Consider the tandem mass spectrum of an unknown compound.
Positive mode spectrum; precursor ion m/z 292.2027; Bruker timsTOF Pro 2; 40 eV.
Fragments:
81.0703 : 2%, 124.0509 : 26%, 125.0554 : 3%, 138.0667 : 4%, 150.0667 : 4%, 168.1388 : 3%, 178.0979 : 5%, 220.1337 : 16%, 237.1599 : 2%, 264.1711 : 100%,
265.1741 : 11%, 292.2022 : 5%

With [M+H]+ as the ion type, we get M = 292.2027 - 1.0073 = 291.1954.
Within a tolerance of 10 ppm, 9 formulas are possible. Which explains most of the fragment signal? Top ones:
C9H25N9S +0.2 ppm, 67%
C16H25N3O2 +2.6 ppm, 92%
C11H26ClN7 +5.5 ppm, 82%
Assigned: C16H25N3O2; ppm error +2.6; rings + double bonds 6.
Fragment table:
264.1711 C14H22N3O2+, loss of ethylene (C2H4)
178.0979 C9H12N3O+, loss of C7H14O
150.0667 C7H8N3O+, loss of C9H18O
138.0667 C6H8N3O+, loss of C10H18O
124.0509 C5H6N3O+, loss of C11H20O
Putative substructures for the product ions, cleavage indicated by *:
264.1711 *Oc1cc(N2CCC(C3CCOCC3)CC2)ncn1
138.0667 *N(*)c1cc(OCC)ncn1
Compound: 4-ethoxy-6-[4-(oxan-4-yl)piperidin-1-yl]pyrimidine. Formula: C16H25N3O2. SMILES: N1(c2cc(OCC)ncn2)CCC(C2CCOCC2)CC1.
